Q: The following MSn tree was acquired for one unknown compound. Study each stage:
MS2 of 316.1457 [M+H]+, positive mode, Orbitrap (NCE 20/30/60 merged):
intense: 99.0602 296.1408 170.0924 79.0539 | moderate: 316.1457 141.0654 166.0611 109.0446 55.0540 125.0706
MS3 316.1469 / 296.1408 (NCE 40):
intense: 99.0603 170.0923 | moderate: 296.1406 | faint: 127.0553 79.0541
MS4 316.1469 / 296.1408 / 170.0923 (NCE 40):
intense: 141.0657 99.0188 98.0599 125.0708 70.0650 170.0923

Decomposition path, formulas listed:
C14H20F2N3O3+, minus FH gives C14H19FN3O3+, minus C7H7FO gives C7H12N3O2+
Question: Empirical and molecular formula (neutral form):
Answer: C14H19F2N3O3
Question: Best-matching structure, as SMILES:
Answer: O=C1NC(=O)C2(CCCN(C(=O)C3CCC(F)(F)CC3)C2)N1
